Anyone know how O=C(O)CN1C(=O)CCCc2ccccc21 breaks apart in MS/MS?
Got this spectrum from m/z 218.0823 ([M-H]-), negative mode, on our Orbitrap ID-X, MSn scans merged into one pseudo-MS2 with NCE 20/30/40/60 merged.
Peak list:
**tall** 116.0504 [C8H6N-]; 130.0660 [C9H8N-]; 144.0816 [C10H10N-]; 174.0919 [C11H12NO-]; 218.0814 [C12H12NO3-]
**medium** 129.0582 [C9H7N-]; 144.0452 [C9H6NO-]; 145.0655 [C10H9O-]; 146.0972 [C10H12N-]; 172.0764 [C11H10NO-]
**short** 115.0552 [C9H7-]; 118.0661 [C8H8N-]; 142.0661 [C10H8N-]; 156.0815 [C11H10N-]; 160.0764 [C10H10NO-]
